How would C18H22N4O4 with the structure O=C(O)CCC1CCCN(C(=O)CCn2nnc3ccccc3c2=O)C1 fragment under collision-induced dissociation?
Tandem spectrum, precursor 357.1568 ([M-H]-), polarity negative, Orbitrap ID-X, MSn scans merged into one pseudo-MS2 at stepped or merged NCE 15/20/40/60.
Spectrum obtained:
strong (>30%): 90.0348 [C6H4N-] 118.0298 146.0356 [C7H4N3O-]
medium (5-30%): 41.9983 [CNO-] 50.0035 [C3N-] 64.0192 [C4H2N-] 210.1132 [C11H16NO3-] 357.1564 [C18H21N4O4-]
